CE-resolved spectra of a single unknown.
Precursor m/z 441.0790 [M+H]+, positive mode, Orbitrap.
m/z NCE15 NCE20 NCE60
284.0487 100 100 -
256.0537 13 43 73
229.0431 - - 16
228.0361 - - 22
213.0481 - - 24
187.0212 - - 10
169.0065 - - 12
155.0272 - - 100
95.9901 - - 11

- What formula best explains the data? C21H17ClN4O3S
- SMILES: COc1ccc(Cl)cc1NC(=O)Cn1nc(-c2ccccc2)c2sc(C)nc2c1=O
